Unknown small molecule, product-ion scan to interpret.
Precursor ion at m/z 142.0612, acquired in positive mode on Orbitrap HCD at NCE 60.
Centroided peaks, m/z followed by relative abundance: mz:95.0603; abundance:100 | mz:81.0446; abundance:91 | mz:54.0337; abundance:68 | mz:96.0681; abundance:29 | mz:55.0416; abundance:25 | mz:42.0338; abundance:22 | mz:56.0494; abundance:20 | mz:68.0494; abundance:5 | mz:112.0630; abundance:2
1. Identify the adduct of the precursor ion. [M+H]+
2. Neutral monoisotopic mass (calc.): 141.0538
3. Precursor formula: C5H8N3O2+
4. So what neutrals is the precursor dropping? NO2 (a nitro radical) to 96.0681
5. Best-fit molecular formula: C5H7N3O2
6. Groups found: nitro; imidazole
7. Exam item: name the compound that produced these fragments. dimetridazole
8. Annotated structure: Cc1ncc([N+](=O)[O-])n1C
